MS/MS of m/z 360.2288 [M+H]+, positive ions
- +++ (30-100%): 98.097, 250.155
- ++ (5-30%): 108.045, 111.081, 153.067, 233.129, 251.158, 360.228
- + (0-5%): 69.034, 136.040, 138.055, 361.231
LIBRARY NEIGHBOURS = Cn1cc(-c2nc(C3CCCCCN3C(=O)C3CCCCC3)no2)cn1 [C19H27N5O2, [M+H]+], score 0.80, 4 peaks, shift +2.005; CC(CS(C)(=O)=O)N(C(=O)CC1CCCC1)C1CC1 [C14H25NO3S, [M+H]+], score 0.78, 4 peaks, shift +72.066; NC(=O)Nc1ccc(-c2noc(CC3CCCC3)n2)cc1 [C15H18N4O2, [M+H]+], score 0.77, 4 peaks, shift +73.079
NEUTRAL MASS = 359.2209
CANDIDATE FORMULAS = C20H29N3O3 (+1.8 ppm), C19H34ClNO3 (-3.3 ppm), C16H33F3NO2P (+4.0 ppm), C14H31F2N3O5 (-4.6 ppm), C18H28F3N3O (+8.6 ppm); 28 CHNOPSFCl formulas within 10 ppm
FORMULA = C20H29N3O3
FRAGMENTS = 250.155 C13H20N3O2+, 111.081 C7H11O+, 98.097 C6H12N+
SMILES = CCC1(C)CC1C(=O)N1CC(NC(=O)c2cncc(OC)c2)CCC1C
INSTRUMENT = Bruker timsTOF Pro 2
COLLISION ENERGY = stepped 20/40/60 eV
CCS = 191.9
